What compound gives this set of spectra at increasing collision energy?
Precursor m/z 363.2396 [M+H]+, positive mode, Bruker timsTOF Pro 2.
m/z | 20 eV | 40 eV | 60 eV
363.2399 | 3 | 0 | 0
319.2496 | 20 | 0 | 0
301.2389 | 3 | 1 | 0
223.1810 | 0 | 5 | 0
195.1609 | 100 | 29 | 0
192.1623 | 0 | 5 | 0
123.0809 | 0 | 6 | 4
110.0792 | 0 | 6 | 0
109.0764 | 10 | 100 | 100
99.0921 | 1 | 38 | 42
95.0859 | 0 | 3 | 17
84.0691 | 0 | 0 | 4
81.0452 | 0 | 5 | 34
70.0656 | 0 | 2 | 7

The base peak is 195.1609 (C10H19N4+) when the collision energy is low and 109.0764 (C6H9N2+) when it is high.
Fragments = 319.2496 C18H31N4O+, 195.1609 C10H19N4+, 109.0764 C6H9N2+, 99.0921 C5H11N2+, 95.0859 C7H11+, 81.0452 C4H5N2+
Formula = C19H30N4O3
Smiles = CCn1ccnc1CN1CCN(C(=O)C2(C(=O)O)CCCCCC2)CC1
